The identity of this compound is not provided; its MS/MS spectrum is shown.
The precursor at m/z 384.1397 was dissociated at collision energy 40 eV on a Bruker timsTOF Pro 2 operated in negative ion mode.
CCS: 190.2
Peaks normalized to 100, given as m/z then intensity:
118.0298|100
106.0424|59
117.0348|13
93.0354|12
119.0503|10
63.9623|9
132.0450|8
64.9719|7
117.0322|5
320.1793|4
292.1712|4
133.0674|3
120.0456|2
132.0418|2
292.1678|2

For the [M-H]- case the neutral comes to 384.1397 + 1.0073 = 385.1470 Da.
Searched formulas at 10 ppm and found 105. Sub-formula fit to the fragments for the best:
C17H24FN3O4S -0.5 ppm, 95%
C11H25FN7O3PS +2.2 ppm, 95%
C20H23N3O3S +2.5 ppm, 95%
Result: C20H23N3O3S (+2.5 ppm, RDBE 11). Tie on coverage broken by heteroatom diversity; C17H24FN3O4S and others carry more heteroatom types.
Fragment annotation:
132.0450 C8H6NO-, loss of C12H16N2O2S
118.0298 C7H4NO-, loss of C13H18N2O2S
117.0348 C8H5O-, loss of C12H17N3O2S
64.9719 HO2S-, loss of C20H21N3O
63.9623 O2S-, loss of C20H22N3O
Substructures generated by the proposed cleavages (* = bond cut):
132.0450 *Cc1noc2ccccc12
118.0298 *c1noc2ccccc12
The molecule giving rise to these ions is CC(NS(=O)(=O)Cc1noc2ccccc12)c1cccc(N2CCCC2)c1 (C20H23N3O3S).
